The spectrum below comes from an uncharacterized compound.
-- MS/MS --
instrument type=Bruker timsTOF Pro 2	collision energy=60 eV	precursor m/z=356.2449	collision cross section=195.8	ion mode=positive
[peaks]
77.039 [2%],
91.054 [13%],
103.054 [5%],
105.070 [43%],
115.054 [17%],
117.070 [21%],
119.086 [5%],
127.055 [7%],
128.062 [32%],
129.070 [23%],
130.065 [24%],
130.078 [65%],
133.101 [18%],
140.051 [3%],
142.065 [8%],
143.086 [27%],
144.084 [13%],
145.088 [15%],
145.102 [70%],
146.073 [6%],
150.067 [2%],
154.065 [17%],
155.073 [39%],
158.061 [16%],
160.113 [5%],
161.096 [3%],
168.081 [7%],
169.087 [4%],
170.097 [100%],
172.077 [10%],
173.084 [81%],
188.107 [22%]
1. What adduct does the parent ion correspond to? [M+H]+
2. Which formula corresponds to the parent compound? C20H29N5O
3. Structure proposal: Cc1cc(C)c2c(c1)CN(C(=O)NCC(c1cnn(C)c1)N(C)C)CC2
